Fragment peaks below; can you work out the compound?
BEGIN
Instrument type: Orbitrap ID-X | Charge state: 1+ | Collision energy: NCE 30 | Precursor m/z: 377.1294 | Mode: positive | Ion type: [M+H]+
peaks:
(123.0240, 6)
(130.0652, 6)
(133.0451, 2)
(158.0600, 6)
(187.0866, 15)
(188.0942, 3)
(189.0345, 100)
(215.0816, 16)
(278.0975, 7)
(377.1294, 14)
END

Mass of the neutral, [M+H]+ basis: 377.1294 - 1.0073 = 376.1221 Da
Of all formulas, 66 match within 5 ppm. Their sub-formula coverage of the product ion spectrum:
C22H17FN2O3 -0.5 ppm, 100%
C12H15F3N8O3 +0.5 ppm, 100%
C13H19F2N6O3P -0.8 ppm, 100%
The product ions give C22H17FN2O3 and C12H15F3N8O3 the same support; formula: C22H17FN2O3 (-0.5 ppm, RDBE 15).
Going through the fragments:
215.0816 C12H11N2O2+, loss of C10H7FO
189.0345 C11H6FO2+, loss of C11H12N2O
188.0942 C11H12N2O+, loss of C11H6FO2
187.0866 C11H11N2O+, loss of C11H7FO2
158.0600 C10H8NO+, loss of C12H10FNO2
130.0652 C9H8N+, loss of C13H10FNO3
Structural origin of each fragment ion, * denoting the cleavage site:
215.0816 *C(=O)N(C)Cc1cc(=O)[nH]c2ccccc12
189.0345 *C(=O)c1ccc(-c2ccc(F)cc2)o1
188.0942 *N(C)Cc1cc(=O)[nH]c2ccccc12
187.0866 *N(C)Cc1cc(=O)[nH]c2ccccc12
The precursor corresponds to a C22H17FN2O3 species with structure Fc1ccc(-c2ccc(C(=O)N(C)Cc3cc(=O)[nH]c4ccccc34)o2)cc1.
Be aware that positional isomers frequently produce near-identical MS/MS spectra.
